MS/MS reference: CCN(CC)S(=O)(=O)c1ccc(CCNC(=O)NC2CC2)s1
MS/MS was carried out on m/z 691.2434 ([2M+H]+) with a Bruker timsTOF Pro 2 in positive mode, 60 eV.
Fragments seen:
s (> 30 %): m/z 126.038 215.978 246.061 289.067
m (5–30 %): m/z 111.026 121.065
CCS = 249.7
